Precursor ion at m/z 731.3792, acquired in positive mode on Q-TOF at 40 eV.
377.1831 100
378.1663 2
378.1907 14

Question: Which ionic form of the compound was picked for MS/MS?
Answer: [2M+Na]+
Question: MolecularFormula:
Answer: C21H26N2O3
Question: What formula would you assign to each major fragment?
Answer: 377.1831 C21H26N2NaO3+
